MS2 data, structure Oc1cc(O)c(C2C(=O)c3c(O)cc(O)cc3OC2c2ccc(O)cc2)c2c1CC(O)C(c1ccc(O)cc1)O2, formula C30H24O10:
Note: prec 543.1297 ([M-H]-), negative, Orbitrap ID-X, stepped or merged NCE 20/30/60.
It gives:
**tall (>30%)** 125.0242 [C6H5O3-]; 151.0036 [C7H3O4-]; 417.0986 [C24H17O7-]
**medium (5-30%)** 57.0342 [C3H5O-]; 63.0237 [C5H3-]; 65.0029; 83.0136; 107.0135 [C6H3O2-]; 190.0265 [C10H6O4-]; 281.0445 [C16H9O5-]; 282.0526 [C16H10O5-]; 283.0600 [C16H11O5-]
